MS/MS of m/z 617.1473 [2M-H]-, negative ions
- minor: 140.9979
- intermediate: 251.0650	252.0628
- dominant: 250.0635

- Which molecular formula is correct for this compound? C15H16ClNO4
- Which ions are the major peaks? 250.0635 C13H13ClNO2-
- Top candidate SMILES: O=C(O)COc1ccc(NC(=O)CC2C=CCC2)cc1Cl
- Which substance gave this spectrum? 2-{2-chloro-4-[2-(cyclopent-2-en-1-yl)acetamido]phenoxy}acetic acid
- Instrument: Bruker timsTOF Pro 2
- Which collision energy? 60 eV
- Collision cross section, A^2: 288.8
